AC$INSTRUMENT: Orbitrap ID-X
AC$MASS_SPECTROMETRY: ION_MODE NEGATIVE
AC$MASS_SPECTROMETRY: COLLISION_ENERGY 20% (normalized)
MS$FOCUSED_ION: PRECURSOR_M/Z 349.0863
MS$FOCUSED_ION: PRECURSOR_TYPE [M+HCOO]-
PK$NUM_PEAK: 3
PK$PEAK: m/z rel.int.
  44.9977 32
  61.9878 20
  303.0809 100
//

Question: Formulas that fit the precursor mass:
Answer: C15H16N2O3S (-0.2 ppm), C15H13F5O (-1.8 ppm), C11H20F3O2PS (+2.4 ppm); 31 CHNOPSFCl formulas within 5 ppm
Question: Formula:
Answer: C15H16N2O3S
Question: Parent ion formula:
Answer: C16H17N2O5S-
Question: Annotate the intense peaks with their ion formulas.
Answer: 303.0809 C15H15N2O3S-
Question: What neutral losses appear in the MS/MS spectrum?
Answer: CH2O2 (formic acid from the adduct) to 303.0809
Question: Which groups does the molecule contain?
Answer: amide, sulfone, aniline nitrogen, benzene ring
Question: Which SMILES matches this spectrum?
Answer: CS(=O)(=O)c1ccc(NCc2ccc(C(N)=O)cc2)cc1
